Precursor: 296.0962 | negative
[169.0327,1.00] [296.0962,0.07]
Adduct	[M-H]-
Formula	C14H19NO4S
Fragments	169.0327 C8H9O2S-
Smiles	C1CCC(C)(C(=O)O)N1S(=O)(=O)c1ccccc1CC
Name	(2S)-1-(2-ethylbenzenesulfonyl)-2-methylpyrrolidine-2-carboxylic acid
Instrument	Bruker timsTOF Pro 2
Collision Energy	20 eV
Ccs	165.1
